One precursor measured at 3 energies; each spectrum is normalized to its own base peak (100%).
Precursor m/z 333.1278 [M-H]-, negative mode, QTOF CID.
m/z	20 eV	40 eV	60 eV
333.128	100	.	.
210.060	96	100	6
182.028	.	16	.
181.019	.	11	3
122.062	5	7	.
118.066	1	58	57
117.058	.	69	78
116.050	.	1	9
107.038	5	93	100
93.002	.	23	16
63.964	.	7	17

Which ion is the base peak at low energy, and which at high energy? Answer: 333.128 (C17H21N2O3S-) and 107.038 (C6H5NO-), respectively.
1. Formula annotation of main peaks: 210.060 C10H12NO2S-, 182.028 C8H8NO2S-, 181.019 C8H7NO2S-, 118.066 C8H8N-, 117.058 C8H7N-, 107.038 C6H5NO-, 93.002 C2H5O2S-, 63.964 O2S-
2. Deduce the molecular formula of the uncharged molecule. C17H22N2O3S
3. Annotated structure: CCS(=O)(=O)Nc1ccc(C(C)Nc2ccccc2OC)cc1
